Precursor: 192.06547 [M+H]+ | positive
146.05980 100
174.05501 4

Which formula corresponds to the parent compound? C10H9NO3. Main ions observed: 174.05501 C10H8NO2+; 146.05980 C9H8NO+. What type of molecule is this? Indoles and derivatives. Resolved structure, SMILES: O=C(O)CC1C(=O)Nc2ccccc21. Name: Oxindole-3-acetic acid. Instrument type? Orbitrap ID-X. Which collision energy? NCE 20%.
